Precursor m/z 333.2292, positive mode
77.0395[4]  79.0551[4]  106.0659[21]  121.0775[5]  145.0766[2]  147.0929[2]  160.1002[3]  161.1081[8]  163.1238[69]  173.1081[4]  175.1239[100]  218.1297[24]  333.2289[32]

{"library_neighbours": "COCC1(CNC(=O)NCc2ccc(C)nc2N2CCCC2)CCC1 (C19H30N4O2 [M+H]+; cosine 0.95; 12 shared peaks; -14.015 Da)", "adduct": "[M+H]+", "formula": "C18H28N4O2", "precursor_ion": "C18H29N4O2+", "smiles": "Cc1ccc(CNC(=O)NCC2CCC(O)C2)c(N2CCCC2)n1", "name": "3-[(3-hydroxycyclopentyl)methyl]-1-{[6-methyl-2-(pyrrolidin-1-yl)pyridin-3-yl]methyl}urea", "instrument": "Bruker timsTOF Pro 2", "collision_energy": "20/40/60 eV combined", "ccs": "183.8"}
